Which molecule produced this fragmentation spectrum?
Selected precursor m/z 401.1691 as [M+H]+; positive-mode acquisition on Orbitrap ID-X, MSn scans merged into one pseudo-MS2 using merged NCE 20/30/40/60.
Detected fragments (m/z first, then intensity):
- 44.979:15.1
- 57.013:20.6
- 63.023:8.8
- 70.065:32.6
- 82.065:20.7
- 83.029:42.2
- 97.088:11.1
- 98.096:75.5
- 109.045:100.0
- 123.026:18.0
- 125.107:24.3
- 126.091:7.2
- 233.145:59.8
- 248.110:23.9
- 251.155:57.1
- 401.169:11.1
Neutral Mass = 400.1621
Precursor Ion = C22H26FN2O2S+
Fragments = 251.155 C14H20FN2O+; 248.110 C14H18NOS+; 233.145 C14H18FN2+; 125.107 C7H13N2+; 109.045 C7H6F+; 98.096 C6H12N+; 82.065 C5H8N+; 70.065 C4H8N+
Diagnostic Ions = 109.045 = fluorobenzyl
Formula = C22H25FN2O2S
Rdbe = 11
Groups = amide; thioether; benzene ring; piperidine; aryl fluoride
Name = N-[(3-FLUOROPHENYL)METHYL]-3-METHYL-1-[2-(PHENYLSULFANYL)ACETYL]PIPERIDINE-3-CARBOXAMIDE
Smiles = C1CCC(C)(C(=O)NCc2cccc(F)c2)CN1C(=O)CSc1ccccc1
